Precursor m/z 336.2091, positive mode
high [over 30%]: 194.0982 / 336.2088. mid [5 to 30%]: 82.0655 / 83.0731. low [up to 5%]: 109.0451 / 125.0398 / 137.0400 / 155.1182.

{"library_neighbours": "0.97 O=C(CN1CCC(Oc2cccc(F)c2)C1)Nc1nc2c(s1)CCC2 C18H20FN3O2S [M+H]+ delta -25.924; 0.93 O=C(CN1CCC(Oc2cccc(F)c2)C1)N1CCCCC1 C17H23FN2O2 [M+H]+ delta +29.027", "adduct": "[M+H]+", "candidate_formulas": "C20H30ClNO (+0.7 ppm), C18H26FN3O2 (+2.7 ppm), C13H24F3N7 (-8.1 ppm), C15H27F6N (-8.8 ppm); 21 CHNOPSFCl formulas within 10 ppm", "formula": "C18H26FN3O2", "diagnostic_ions": "109.0451 = fluorobenzyl", "rdbe": "7", "smiles": "CN1CCN(C(=O)CCN2CCC(Oc3cccc(F)c3)C2)CC1", "name": "3-[3-(3-fluorophenoxy)pyrrolidin-1-yl]-1-(4-methylpiperazin-1-yl)propan-1-one", "instrument": "Bruker timsTOF Pro 2", "collision_energy": "stepped 20/40/60 eV", "ccs": "182.5"}
